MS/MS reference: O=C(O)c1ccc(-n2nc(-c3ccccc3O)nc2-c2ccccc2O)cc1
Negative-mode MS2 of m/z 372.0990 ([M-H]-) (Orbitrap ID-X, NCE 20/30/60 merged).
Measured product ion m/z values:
93.0341	24	C6H5O-
118.0294	472
133.0403	131
252.0770	235	C14H10N3O2-
328.1078	999	C20H14N3O2-
372.0973	397	C21H14N3O4-
